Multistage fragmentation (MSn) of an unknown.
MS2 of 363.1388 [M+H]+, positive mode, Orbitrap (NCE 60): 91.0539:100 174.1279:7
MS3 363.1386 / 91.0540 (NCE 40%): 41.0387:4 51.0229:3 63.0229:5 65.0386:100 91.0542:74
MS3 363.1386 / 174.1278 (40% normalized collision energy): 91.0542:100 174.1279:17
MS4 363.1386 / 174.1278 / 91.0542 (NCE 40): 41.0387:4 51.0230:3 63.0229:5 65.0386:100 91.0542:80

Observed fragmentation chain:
C20H25Cl2N2+, minus C13H18Cl2N2 gives C7H7+
C20H25Cl2N2+, minus C8H9Cl2N gives C12H16N+, minus C5H9N gives C7H7+
formula	C20H24Cl2N2
name	NAE-IN-M22
smiles	Clc1ccc(CCNC2CCN(Cc3ccccc3)CC2)c(Cl)c1
